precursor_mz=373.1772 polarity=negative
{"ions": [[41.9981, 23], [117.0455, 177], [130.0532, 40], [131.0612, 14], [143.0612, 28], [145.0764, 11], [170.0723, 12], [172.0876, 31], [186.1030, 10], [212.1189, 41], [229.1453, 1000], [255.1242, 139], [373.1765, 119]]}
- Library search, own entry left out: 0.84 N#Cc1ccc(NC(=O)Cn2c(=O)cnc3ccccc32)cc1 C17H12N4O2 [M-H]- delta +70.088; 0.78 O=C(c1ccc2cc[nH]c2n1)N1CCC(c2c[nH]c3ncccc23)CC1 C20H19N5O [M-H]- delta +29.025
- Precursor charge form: [M-H]-
- Which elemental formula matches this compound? C21H22N6O
- Identify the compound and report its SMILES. CN1CCC(NC(=O)Nc2ccc(C#N)cc2)CC1c1nc2ccccc2[nH]1
- Exam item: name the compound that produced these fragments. Glasdegib
- Instrument: Orbitrap ID-X
- Energy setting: NCE 20/30/60 merged
